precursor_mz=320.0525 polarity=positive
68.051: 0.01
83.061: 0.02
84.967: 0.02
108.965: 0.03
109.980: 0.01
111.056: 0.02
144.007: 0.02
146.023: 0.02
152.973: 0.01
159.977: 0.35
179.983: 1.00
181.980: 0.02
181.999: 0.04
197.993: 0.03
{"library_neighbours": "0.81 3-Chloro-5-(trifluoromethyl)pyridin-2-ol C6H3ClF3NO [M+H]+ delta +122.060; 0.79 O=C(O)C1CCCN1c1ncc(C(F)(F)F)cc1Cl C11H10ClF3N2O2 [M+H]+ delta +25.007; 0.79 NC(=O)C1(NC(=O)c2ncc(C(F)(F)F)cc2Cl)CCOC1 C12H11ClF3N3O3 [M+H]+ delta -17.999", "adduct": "[M+H]+", "neutral_mass": "319.0448", "candidate_formulas": "C11H9ClF3N5O (+1.4 ppm), C11H12ClF2N5S (-5.6 ppm), C10H13ClF3NO5 (+5.6 ppm), C13H12ClF2NO4 (+9.2 ppm), C9H11FN5O5P (-9.3 ppm); 76 CHNOPSFCl formulas within 10 ppm", "formula": "C11H9ClF3N5O", "smiles": "Cn1cc(CNC(=O)c2ncc(C(F)(F)F)cc2Cl)nn1", "instrument": "Bruker timsTOF Pro 2", "collision_energy": "60 eV", "ccs": "166.8"}
